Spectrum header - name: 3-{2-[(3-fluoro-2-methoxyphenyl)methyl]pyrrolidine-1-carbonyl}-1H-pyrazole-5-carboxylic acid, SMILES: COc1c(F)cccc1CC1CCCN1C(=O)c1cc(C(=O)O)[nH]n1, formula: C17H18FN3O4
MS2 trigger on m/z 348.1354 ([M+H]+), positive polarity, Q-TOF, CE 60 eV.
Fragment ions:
strong (>30%): 109.045 121.004
medium (5-30%): 83.030 91.055 92.998 139.014 139.056
weak (<5%): 65.003 111.061 115.055 125.041 146.053 147.061 149.041 163.056 178.080
Ion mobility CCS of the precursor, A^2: 178.1
